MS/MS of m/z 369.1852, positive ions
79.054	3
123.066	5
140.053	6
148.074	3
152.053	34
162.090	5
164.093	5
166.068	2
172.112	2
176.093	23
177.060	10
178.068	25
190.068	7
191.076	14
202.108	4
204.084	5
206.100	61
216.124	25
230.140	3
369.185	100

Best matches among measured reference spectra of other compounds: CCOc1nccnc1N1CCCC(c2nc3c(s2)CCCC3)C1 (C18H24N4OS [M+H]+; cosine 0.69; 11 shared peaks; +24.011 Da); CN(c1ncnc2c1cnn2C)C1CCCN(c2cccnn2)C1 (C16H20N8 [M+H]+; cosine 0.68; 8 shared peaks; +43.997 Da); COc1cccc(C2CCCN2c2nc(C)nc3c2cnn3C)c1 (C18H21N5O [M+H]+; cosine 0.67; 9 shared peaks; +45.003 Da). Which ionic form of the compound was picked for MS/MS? [M+H]+. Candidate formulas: C26H24O2 (+0.8 ppm), C19H24N6S (-1.1 ppm), C8H24ClF3N10O (+1.1 ppm), C16H33O5PS (-1.9 ppm), C17H33ClO4S (-2.4 ppm); 36 CHNOPSFCl formulas within 5 ppm. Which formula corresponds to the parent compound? C19H24N6S. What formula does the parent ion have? C19H25N6S+. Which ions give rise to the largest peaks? 216.124 C11H14N5+, 206.100 C12H16NS+, 191.076 C11H13NS+, 190.068 C11H12NS+, 178.068 C10H12NS+, 177.060 C10H11NS+, 176.093 C8H10N5+, 152.053 C8H10NS+. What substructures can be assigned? piperidine; thiazole; pyrimidine. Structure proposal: CCc1cc(N2CCCC(c3nc4c(s3)CCCC4)C2)n2ncnc2n1. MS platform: Orbitrap ID-X. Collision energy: merged NCE 20/60.
